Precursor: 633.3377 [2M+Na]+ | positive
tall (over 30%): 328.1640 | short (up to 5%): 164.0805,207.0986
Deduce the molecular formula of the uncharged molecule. C16H23N3O3. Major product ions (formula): 328.1640 C16H23N3NaO3+. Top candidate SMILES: CCc1ccccc1OCC(=O)N1CCCN(C(N)=O)CC1. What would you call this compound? 4-[2-(2-ethylphenoxy)acetyl]-1,4-diazepane-1-carboxamide. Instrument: Bruker timsTOF Pro 2. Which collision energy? stepped 20/40/60 eV. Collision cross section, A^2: 240.7.
